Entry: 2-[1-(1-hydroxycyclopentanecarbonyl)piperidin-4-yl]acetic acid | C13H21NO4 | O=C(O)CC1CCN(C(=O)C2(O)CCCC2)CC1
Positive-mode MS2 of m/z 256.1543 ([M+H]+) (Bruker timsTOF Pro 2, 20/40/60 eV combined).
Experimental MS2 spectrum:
67.054 / 11 C5H7+
79.054 / 10 C6H7+
81.070 / 18 C6H9+
82.065 / 25 C5H8N+
85.065 / 22 C5H9O+
95.050 / 41 C6H7O+
124.076 / 6 C7H10NO+
126.092 / 16 C7H12NO+
128.071 / 6 C6H10NO2+
142.087 / 6 C7H12NO2+
144.102 / 25 C7H14NO2+
152.071 / 16 C8H10NO2+
170.082 / 39 C8H12NO3+
210.150 / 27 C12H20NO2+
238.145 / 100 C13H20NO3+
256.155 / 26 C13H22NO4+
